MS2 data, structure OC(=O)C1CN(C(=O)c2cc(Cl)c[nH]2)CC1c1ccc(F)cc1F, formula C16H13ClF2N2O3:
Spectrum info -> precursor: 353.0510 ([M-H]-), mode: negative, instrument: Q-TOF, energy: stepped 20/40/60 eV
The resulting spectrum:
tall (> 30 %) at m/z 133.0459, 143.0017, 309.0606, 333.0441, 353.0507.
medium (5–30 %) at m/z 99.9954, 113.0404, 153.0517, 155.0016, 162.0722, 177.0355, 206.0617, 289.0541.
short (≤ 5 %) at m/z 124.9915, 149.0407, 160.0559, 226.0684.
